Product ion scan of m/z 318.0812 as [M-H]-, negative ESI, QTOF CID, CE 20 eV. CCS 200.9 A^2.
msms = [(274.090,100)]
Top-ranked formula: C16H17NO4S. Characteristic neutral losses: CO2 (carbon dioxide) to 274.090. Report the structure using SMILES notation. O=C(COC1CCCC1)Nc1ccc2sc(C(=O)O)cc2c1.
